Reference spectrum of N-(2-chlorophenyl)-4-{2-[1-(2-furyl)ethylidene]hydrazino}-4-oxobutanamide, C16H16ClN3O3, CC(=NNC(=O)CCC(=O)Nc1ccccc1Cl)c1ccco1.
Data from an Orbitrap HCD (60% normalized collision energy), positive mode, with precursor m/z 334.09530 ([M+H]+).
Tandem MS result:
108.04397 100 C6H6NO+
93.03308 17 C6H5O+
53.03836 13
80.04908 8 C5H6N+
55.01761 7 C3H3O+
139.04987 7 C6H7N2O2+
154.00516 6 C7H5ClNO+
81.03312 6
65.03825 5
125.07065 4 C6H9N2O+
126.01016 4 C6H5ClN+
182.03656 3 C9H9ClNO+
111.05490 3 C5H7N2O+
210.03186 2 C10H9ClNO2+
69.04436 2 C3H5N2+
128.02579 2 C6H7ClN+
